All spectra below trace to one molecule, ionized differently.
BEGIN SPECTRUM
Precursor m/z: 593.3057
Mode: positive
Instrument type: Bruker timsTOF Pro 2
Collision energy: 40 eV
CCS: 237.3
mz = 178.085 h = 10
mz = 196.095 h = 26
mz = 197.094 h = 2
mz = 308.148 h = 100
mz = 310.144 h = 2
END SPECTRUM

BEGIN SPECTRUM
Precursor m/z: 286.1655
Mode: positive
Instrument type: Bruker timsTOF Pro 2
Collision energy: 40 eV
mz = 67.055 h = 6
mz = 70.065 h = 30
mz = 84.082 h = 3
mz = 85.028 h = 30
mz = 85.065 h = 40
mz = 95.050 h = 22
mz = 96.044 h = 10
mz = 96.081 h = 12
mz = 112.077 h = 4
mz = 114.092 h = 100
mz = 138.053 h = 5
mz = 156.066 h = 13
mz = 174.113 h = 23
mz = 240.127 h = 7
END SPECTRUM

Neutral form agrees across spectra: 285.1582 from 593.3057 as [2M+Na]+; 285.1582 from 286.1655 as [M+H]+.
FORMULA: C14H23NO5
FRAGMENTS: from the [2M+Na]+ precursor, 308.148 C14H23NNaO5+; 196.095 C8H15NNaO3+; 178.085 C8H13NNaO2+
SMILES: O=C(O)CCN(CC1CCCO1)C(=O)C1CC1OCC
